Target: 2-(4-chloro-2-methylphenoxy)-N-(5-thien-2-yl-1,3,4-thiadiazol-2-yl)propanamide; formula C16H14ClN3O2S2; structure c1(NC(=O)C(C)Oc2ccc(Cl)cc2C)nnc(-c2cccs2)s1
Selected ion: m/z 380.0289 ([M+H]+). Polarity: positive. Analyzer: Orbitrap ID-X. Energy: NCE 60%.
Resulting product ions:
73.9931 10
75.0009 4
87.9975 7
108.9980 19
110.0058 19
124.0089 22
125.0155 7
126.9671 13
127.9748 4
141.9780 4
142.9858 5
166.9734 11
169.0417 5
182.9921 100
184.0000 8
210.0158 22
